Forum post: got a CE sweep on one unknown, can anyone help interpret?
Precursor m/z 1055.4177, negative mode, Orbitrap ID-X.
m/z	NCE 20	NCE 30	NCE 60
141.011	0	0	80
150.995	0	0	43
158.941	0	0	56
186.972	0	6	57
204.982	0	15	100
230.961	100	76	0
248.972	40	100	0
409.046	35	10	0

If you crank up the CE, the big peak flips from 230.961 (C9H5Cl2O3-) to 204.982 (C8H7Cl2O2-).
Question: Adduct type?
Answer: [M-H]-
Question: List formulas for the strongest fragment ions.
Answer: 409.046 C16H19Cl2O8-, 248.972 C9H7Cl2O4-, 230.961 C9H5Cl2O3-, 204.982 C8H7Cl2O2-, 186.972 C8H5Cl2O-
Question: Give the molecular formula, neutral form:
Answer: C52H74Cl2O18
Question: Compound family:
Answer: Phenylpropanoids and polyketides > Macrolides and analogues
Question: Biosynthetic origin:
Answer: Polyketides > Macrolides > Ansa macrolides
Question: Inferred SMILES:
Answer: C1(OC2C(C)=CC(C)=CCC(C(C)O)OC(=O)C(COC3OC(C)C(OC(=O)c4c(O)c(Cl)c(O)c(Cl)c4CC)C(O)C3OC)=CC=CCC(O)C(C)=CC2CC)OC(C)(C)C(OC(=O)C(C)C)C(O)C1O
Question: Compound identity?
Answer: Fidaxomicin
Question: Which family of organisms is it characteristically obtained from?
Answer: Micromonosporaceae
